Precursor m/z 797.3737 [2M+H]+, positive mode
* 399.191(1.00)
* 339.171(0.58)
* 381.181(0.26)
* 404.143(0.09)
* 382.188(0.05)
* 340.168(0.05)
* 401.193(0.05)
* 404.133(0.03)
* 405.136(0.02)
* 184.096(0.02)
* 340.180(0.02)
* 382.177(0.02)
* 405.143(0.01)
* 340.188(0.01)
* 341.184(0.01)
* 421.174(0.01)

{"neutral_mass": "398.1842", "formula": "C22H26N2O5", "fragments": "399.191 C22H27N2O5+, 381.181 C22H25N2O4+, 339.171 C20H23N2O3+", "groups": "carboxylic acid, amide, benzene ring, pyrrolidine", "smiles": "CCc1ccc(-c2cc(C(=O)N3CC4(CCOCC4)CC3CC(=O)O)no2)cc1", "instrument": "Bruker timsTOF Pro 2", "collision_energy": "20/40/60 eV combined"}
